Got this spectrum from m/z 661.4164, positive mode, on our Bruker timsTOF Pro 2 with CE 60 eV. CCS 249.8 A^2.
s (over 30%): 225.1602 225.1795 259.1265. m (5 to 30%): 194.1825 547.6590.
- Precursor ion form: [2M+H]+
- Determine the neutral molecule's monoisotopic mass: 330.2056
- Proposed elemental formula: C18H26N4O2
- Which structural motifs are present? amide; nitrile; piperidine
- Report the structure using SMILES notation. CC(C)N(C)C(=O)CC1CCN(C(=O)c2cc(C#N)cn2C)CC1
